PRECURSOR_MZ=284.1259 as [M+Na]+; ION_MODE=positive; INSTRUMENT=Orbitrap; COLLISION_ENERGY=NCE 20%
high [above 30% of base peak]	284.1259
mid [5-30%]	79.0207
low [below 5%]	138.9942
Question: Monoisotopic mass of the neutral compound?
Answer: 261.1365
Question: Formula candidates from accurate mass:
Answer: C15H19NO3 (+0.7 ppm), C12H20FNO4 (-3.7 ppm), C10H20ClN5O (+4.0 ppm); 6 CHNOPSFCl formulas within 5 ppm
Question: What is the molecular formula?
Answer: C15H19NO3
